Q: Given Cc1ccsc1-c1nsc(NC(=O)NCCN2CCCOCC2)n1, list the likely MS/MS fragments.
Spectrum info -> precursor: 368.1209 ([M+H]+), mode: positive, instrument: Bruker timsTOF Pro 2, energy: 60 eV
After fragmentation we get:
75.0015/31, 84.0809/53 [C5H10N+], 86.0966/64 [C5H12N+], 99.0558/284 [C4H7N2O+], 100.0760/108 [C5H10NO+], 113.0715/235 [C5H9N2O+], 122.0064/70, 123.0140/107, 124.0223/222, 127.0871/617 [C6H11N2O+], 128.1077/207 [C7H14NO+], 143.0823/1000 [C6H11N2O2+], 155.9940/89, 171.1139/309 [C8H15N2O2+], 198.0159/37 [C7H8N3S2+], 223.9956/56 [C8H6N3OS2+]
CCS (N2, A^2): 187.2
